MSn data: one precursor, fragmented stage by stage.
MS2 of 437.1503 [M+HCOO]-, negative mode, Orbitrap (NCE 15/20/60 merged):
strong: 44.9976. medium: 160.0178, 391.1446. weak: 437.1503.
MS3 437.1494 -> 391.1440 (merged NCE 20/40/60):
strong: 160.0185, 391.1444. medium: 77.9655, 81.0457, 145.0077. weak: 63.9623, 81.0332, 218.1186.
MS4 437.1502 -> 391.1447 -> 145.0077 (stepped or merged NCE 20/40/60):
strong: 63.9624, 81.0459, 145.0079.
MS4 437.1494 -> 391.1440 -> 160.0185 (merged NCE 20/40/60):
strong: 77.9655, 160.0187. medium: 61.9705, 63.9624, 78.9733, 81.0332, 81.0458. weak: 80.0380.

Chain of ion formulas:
C19H25N4O6S- -(CH2O2)-> C18H23N4O4S- -(C14H18N2O2)-> C4H5N2O2S-
C19H25N4O6S- -(CH2O2)-> C18H23N4O4S- -(C14H17NO2)-> C4H6N3O2S-
Question: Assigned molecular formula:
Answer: C18H24N4O4S
Question: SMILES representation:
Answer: COc1cccc(CNC(=O)C2CCN(S(=O)(=O)c3cn(C)cn3)CC2)c1
Question: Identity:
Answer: N-[(3-METHOXYPHENYL)METHYL]-1-[(1-METHYL-1H-IMIDAZOL-4-YL)SULFONYL]PIPERIDINE-4-CARBOXAMIDE
